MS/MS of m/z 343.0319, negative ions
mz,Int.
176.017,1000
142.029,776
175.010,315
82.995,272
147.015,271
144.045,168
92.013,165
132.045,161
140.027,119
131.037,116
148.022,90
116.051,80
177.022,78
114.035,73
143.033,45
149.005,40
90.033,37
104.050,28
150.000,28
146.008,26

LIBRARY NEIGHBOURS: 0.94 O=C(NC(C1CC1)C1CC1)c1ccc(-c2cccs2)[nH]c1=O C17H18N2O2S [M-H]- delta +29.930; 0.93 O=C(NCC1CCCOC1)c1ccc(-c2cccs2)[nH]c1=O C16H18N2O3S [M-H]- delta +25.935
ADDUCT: [M-H]-
NEUTRAL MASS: 344.0386
FORMULA: C17H13ClN2O2S
PRECURSOR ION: C17H12ClN2O2S-
RDBE: 12
SMILES: Cc1cc(Cl)ccc1NC(=O)c1ccc(-c2cccs2)[nH]c1=O
INSTRUMENT: Bruker timsTOF Pro 2
COLLISION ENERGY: 60 eV
CCS: 190.2
